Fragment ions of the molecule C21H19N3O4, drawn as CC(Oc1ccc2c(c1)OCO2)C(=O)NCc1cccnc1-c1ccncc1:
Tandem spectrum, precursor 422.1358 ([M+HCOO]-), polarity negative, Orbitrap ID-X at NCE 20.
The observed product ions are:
intense: [44.9981 [CHO2-], 137.0244 [C7H5O3-], 304.1088 [C18H14N3O2-], 376.1298 [C21H18N3O4-]]
moderate: [152.0352, 155.0615 [C10H7N2-], 238.0978 [C14H12N3O-]]
faint: [318.0880 [C18H12N3O3-]]
